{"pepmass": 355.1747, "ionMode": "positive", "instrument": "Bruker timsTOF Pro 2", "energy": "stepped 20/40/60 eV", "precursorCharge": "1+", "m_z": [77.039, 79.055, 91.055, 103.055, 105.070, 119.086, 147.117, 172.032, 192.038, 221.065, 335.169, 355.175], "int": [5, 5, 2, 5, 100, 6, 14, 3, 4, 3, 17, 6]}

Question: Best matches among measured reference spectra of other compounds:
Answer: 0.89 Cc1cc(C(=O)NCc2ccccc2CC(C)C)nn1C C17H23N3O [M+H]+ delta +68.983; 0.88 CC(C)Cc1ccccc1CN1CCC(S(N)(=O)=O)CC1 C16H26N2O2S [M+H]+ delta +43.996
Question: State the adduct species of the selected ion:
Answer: [M+H]+
Question: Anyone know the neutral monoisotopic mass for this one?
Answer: 354.1667
Question: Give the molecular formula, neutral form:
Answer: C17H21F3N4O
Question: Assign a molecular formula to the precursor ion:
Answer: C17H22F3N4O+
Question: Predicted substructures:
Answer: urea; benzene ring; pyrazole; trifluoromethyl
Question: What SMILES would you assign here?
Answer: CC(C)Cc1ccccc1CNC(=O)Nc1cn(C)nc1C(F)(F)F
